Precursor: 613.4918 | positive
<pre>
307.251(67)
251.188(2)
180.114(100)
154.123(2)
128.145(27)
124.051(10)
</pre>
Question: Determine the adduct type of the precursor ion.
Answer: [2M+H]+
Question: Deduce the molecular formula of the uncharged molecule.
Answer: C17H30N4O
Question: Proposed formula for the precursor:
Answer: C34H61N8O2+
Question: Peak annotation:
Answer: 307.251 C17H31N4O+; 180.114 C9H14N3O+; 128.145 C8H18N+
Question: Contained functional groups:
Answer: urea; pyrazole
Question: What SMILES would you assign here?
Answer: Cc1c(NC(=O)N2CCCC(C)(C)CC2)cnn1CC(C)C
Question: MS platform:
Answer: Bruker timsTOF Pro 2
Question: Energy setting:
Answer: 60 eV
Question: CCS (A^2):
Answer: 262.0
